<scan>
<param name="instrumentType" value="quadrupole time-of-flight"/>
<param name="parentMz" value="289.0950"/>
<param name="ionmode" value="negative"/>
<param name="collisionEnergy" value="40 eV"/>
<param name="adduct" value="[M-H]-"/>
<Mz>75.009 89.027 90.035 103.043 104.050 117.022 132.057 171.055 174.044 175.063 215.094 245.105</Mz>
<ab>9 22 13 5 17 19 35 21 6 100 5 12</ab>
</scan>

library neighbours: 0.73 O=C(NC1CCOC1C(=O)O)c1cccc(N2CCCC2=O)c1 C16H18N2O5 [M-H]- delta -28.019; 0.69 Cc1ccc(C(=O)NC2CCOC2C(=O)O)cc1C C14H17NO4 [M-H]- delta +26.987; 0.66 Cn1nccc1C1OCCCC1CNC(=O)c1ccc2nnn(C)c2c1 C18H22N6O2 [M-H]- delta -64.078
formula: C13H14N4O4
fragments: 245.105 C12H13N4O2-; 175.063 C8H7N4O-; 132.057 C7H6N3-
smiles: Cn1nnc2cc(C(=O)NC3CCOC3C(=O)O)ccc21
name: rac-(2R,3S)-3-(1-methyl-1H-1,2,3-benzotriazole-5-amido)oxolane-2-carboxylic acid
